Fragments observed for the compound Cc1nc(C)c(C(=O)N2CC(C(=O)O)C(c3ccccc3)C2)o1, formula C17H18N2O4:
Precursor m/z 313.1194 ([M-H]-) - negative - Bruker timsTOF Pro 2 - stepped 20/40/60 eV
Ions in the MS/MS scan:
strong (>30%): 117.0706 [C9H9-] 313.1200 [C17H17N2O4-] 139.0512 [C6H7N2O2-]
medium (5-30%): 269.1303 [C16H17N2O2-] 96.0458 [C5H6NO-] 115.0547 [C9H7-]
CCS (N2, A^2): 182.8
